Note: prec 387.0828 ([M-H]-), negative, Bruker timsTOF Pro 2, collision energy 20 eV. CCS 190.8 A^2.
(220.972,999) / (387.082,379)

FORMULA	C18H21BrN4O
SMILES	COCCn1nc(C)c(CNc2ccnc3cc(Br)ccc23)c1C
